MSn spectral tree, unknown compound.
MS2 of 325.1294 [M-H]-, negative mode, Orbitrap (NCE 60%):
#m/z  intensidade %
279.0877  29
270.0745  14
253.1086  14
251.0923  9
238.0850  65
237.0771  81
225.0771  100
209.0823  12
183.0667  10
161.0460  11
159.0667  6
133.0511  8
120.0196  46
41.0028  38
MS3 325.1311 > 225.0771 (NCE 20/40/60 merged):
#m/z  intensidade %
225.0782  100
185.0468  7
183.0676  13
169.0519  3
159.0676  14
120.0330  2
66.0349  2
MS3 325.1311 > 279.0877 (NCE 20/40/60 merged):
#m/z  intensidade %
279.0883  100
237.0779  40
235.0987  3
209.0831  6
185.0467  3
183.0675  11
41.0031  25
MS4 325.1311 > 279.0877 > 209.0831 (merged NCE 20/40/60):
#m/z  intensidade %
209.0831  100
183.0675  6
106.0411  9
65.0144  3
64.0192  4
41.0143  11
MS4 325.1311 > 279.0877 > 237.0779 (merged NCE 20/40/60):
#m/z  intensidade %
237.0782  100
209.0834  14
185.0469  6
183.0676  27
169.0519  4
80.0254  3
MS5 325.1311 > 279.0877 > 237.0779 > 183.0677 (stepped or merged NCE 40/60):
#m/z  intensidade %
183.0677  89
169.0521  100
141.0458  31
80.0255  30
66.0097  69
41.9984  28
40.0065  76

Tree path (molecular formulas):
C17H17N4O3- -(C5H8O2)-> C12H9N4O-
C17H17N4O3- -(C2H6O)-> C15H11N4O2- -(C3H2O2)-> C12H9N4-
C17H17N4O3- -(C2H6O)-> C15H11N4O2- -(C2H2O)-> C13H9N4O- -(C3H2O)-> C10H7N4-
{"formula": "C17H18N4O3", "smiles": "CCOC(=O)CCc1c(C)nc2nc(-c3ccccc3)[nH]n2c1=O", "name": "ethyl 3-(5-methyl-7-oxo-2-phenyl-4,7-dihydro[1,2,4]triazolo[1,5-a]pyrimidin-6-yl)propanoate"}
